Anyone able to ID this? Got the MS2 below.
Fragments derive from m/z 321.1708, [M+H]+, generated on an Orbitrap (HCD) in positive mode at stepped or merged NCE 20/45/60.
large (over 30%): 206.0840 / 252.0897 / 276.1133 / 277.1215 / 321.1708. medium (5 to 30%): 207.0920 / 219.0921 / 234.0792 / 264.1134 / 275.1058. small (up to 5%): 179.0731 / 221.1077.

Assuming [M+H]+, what neutral mass results? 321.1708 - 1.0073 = 320.1635 Da.
Q: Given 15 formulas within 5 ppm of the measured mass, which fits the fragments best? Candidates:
C11H21F5N4O -0.1 ppm, 83%
C19H20N4O -0.6 ppm, 85%
C9H18F2N10O +0.7 ppm, 66%
C11H24N6O3S +1.4 ppm, 32%
C11H22ClFN8 -1.5 ppm, 59%
Parsimony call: C19H20N4O (-0.6 ppm, RDBE 12) beats C11H21F5N4O, which covers the fragments equally but needs more heteroatom kinds.
Top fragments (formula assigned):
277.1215 C17H15N3O+, loss of C2H6N
276.1133 C17H14N3O+, loss of dimethylamine or ethylamine (C2H7N)
275.1058 C17H13N3O+, loss of C2H8N
264.1134 C16H14N3O+, loss of C3H7N
234.0792 C15H10N2O+, loss of C4H11N2
221.1077 C15H13N2+, loss of C4H8N2O
219.0921 C15H11N2+, loss of C4H10N2O
207.0920 C14H11N2+, loss of C5H10N2O
206.0840 C14H10N2+, loss of C5H11N2O
Each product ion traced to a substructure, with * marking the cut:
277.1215 *Cc1ccc(-c2nc3cccc4c3n2CCNC4=O)cc1
276.1133 *Cc1ccc(-c2nc3cccc4c3n2CCNC4=O)cc1
275.1058 *Cc1ccc(-c2nc3cccc4c3n2CCNC4=O)cc1
264.1134 *c1ccc(-c2nc3cccc4c3n2CCNC4=O)cc1
Compound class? Organoheterocyclic compounds > Benzimidazoles > Phenylbenzimidazoles
The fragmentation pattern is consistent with CN(C)Cc1ccc(-c2nc3cccc4c3n2CCNC4=O)cc1, formula C19H20N4O.
